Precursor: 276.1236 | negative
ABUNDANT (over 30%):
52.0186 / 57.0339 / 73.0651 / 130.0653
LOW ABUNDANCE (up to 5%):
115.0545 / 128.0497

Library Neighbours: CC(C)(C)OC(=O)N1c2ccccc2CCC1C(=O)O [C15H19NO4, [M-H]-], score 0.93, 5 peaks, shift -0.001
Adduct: [M-H]-
Neutral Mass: 277.1314
Formula: C15H19NO4
Fragments: 130.0653 C9H8N-; 128.0497 C9H6N-; 73.0651 C4H9O-; 57.0339 C3H5O-; 52.0186 C3H2N-
Smiles: CC(C)(C)OC(=O)NC1(C(=O)O)CCc2ccccc21
Instrument: Orbitrap ID-X
Collision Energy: 60% (normalized)
